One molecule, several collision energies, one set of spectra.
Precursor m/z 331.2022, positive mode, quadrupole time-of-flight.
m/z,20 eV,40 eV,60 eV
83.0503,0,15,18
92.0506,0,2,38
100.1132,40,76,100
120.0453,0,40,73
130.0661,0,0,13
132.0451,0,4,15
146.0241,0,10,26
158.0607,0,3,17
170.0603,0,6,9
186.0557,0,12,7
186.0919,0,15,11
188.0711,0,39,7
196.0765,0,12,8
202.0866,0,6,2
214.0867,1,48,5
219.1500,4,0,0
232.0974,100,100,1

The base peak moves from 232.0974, C13H14NO3+, at the lowest energy to 100.1132, C6H14N+, at the highest.
Question: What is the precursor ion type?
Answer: [M+H]+
Question: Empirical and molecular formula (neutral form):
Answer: C19H26N2O3
Question: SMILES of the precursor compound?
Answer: CC1CCN(C(=O)c2ccccc2NC(=O)C2CCOCC2)CC1
